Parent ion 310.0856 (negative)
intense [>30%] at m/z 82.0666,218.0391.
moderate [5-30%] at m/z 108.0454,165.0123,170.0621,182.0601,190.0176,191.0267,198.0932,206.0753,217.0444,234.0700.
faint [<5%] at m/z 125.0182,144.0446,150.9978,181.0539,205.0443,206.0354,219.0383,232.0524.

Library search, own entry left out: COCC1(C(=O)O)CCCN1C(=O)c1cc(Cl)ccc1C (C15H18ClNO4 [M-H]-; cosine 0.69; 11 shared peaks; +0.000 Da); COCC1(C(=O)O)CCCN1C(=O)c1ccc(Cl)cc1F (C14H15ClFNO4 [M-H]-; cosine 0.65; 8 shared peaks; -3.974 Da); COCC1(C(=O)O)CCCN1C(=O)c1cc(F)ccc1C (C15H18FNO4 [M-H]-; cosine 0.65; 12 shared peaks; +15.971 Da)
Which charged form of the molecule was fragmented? [M-H]-
Formula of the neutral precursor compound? C15H18ClNO4
Major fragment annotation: 218.0391 C12H9ClNO-; 170.0621 C11H8NO-; 82.0666 C5H8N-
What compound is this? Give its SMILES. COCC1(C(=O)O)CCCN1C(=O)c1cccc(Cl)c1C
MS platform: Bruker timsTOF Pro 2
CE: 40 eV
Collision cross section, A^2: 169.9
